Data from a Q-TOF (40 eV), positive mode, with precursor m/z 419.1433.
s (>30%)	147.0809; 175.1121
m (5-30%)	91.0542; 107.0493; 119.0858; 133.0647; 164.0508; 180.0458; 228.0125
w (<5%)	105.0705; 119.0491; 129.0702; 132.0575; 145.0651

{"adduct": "[M+H]+", "formula": "C21H23FN2O4S", "smiles": "CCOc1ccc(C2CCCN2S(=O)(=O)c2cc3c(cc2F)NC(=O)CC3)cc1"}
